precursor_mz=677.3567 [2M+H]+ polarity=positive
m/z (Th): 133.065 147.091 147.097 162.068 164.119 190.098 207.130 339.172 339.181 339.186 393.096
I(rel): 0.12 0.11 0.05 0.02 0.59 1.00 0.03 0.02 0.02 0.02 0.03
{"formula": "C19H22N4O2", "fragments": "190.098 C10H12N3O+, 164.119 C9H14N3+, 147.091 C9H11N2+, 133.065 C9H9O+", "smiles": "c1cccc(N2CCC(NC(=O)NC3c4ccccc4CC3O)C2)n1", "instrument": "Bruker timsTOF Pro 2", "collision_energy": "60 eV"}
